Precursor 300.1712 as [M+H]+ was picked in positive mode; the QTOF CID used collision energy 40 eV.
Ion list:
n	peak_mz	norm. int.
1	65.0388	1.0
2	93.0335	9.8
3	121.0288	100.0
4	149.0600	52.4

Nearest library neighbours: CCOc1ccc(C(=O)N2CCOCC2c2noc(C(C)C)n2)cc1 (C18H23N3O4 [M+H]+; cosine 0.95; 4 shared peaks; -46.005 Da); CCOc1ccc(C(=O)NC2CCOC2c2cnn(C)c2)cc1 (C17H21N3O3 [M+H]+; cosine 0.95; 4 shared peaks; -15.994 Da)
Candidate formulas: C10H21N9S (-0.5 ppm), C17H21N3O2 (+1.8 ppm), C12H27FNO4P (-7.5 ppm), C15H20F3N3 (+10.0 ppm); 23 CHNOPSFCl formulas within 10 ppm
Anyone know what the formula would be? C17H21N3O2
Determine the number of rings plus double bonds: 9
In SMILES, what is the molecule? CCOc1ccc(C(=O)N2CCCC(c3ccn[nH]3)C2)cc1
